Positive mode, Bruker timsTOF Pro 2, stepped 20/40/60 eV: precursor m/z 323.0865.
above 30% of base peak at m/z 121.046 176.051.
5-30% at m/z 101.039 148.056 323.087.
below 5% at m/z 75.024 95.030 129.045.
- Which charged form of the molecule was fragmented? [M+H]+
- Best-fit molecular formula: C15H15FN2O3S
- What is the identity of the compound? N-{[2-(4-fluorophenyl)-1,3-oxazol-4-yl]methyl}-N-(prop-2-yn-1-yl)ethane-1-sulfonamide
- Compound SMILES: C#CCN(Cc1coc(-c2ccc(F)cc2)n1)S(=O)(=O)CC
